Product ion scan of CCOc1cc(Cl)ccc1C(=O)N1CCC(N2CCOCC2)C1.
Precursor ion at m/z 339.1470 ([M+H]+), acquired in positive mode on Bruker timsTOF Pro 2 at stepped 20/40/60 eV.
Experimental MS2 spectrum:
|Peak m/z|RelativeIntensity [%]|assignment|
|---:|---:|---:|
|339.148|84|C17H24ClN2O3+|
|311.117|4|C15H20ClN2O3+|
|252.079|5|C13H15ClNO2+|
|183.021|100|C9H8ClO2+|
|165.011|14|C9H6ClO+|
|155.027|53|C8H8ClO+|
|154.990|96|C7H4ClO2+|
|137.016|3|C8H6Cl+|
|127.032|3|C7H8Cl+|
|126.995|14|C6H4ClO+|
|120.058|7||
|119.050|4|C8H7O+|
|102.047|2|C8H6+|
|99.001|21|C5H4Cl+|
|91.055|11|C7H7+|
|72.985|2||
